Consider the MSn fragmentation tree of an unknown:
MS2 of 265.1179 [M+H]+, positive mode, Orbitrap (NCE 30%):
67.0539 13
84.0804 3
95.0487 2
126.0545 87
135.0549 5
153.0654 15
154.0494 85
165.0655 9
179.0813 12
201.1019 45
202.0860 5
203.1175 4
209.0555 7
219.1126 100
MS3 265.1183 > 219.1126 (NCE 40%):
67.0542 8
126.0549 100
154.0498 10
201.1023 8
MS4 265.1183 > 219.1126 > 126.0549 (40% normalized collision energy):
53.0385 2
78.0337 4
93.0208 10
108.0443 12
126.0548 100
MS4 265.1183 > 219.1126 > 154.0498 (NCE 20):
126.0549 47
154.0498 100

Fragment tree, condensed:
C13H17N2O4+ -(CH2O2)-> C12H15N2O2+ -(C6H7N)-> C6H8NO2+
FORMULA: C13H16N2O4
SMILES: C1(CC(NC(=O)c2cc(OC)ccn2)C(=O)O)CC1
